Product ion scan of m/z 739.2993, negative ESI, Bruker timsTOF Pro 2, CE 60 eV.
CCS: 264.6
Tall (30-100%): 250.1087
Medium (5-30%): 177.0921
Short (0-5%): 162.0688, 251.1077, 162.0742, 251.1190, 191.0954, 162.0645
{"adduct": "[2M-H]-", "formula": "C20H22N2O5", "groups": "carboxylic acid; amide; methoxy; benzene ring; pyridine", "smiles": "C1CN(C(=O)Cc2cccnc2)C(CC(=O)O)c2cc(OC)c(OC)cc21"}
